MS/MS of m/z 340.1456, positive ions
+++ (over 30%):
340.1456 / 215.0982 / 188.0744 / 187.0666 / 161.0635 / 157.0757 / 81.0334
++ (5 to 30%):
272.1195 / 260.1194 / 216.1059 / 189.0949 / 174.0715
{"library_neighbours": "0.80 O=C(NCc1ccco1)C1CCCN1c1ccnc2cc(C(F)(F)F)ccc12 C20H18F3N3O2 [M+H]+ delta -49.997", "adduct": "[M+H]+", "neutral_mass": "339.1383", "formula": "C19H18FN3O2", "fragments": "260.1194 C14H15FN3O+; 216.1059 C13H13FN2+; 215.0982 C13H12FN2+; 188.0744 C11H9FN2+; 187.0666 C11H8FN2+; 174.0715 C11H9FN+; 157.0757 C10H9N2+; 81.0334 C5H5O+", "smiles": "O=C(NCc1ccco1)C1CCCN1c1ccnc2c(F)cccc12", "instrument": "Orbitrap ID-X", "collision_energy": "45% (normalized)"}
